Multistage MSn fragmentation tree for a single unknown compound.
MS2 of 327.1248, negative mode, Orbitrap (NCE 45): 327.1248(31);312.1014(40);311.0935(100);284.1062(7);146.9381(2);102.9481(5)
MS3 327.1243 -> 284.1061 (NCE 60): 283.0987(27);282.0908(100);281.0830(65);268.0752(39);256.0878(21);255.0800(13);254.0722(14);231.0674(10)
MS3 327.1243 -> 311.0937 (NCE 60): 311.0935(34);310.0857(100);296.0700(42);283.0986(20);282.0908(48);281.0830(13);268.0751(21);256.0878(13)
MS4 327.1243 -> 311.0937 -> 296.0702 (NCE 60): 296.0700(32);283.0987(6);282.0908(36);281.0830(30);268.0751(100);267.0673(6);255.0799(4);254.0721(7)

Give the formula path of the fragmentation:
C20H15N4O- -(CH4)-> C19H11N4O- -(CH3)-> C18H8N4O-
adduct	[M-H]-
formula	C20H16N4O
smiles	COc1cccc(Nc2cc(C)c(C#N)c3nc4ccccc4n23)c1
